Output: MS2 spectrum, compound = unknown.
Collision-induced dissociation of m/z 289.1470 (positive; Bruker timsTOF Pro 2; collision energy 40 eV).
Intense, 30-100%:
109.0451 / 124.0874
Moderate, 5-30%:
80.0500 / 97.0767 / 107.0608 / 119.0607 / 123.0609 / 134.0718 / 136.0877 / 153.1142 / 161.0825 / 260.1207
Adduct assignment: [M+H]+
Major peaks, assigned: 260.1207 C14H15FN3O+, 161.0825 C8H9N4+, 134.0718 C7H8N3+, 124.0874 C6H10N3+, 119.0607 C7H7N2+, 109.0451 C7H6F+, 107.0608 C6H7N2+
Any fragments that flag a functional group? 109.0451 = fluorobenzyl
Which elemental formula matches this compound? C15H17FN4O
What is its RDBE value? 9
Substructures: amide; secondary amine; benzene ring; pyrrolidine; pyrazole; aryl fluoride
What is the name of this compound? 2-(2-fluorophenyl)-N-[5-(pyrrolidin-3-yl)-1H-pyrazol-4-yl]acetamide
What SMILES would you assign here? O=C(Cc1ccccc1F)Nc1cn[nH]c1C1CCNC1
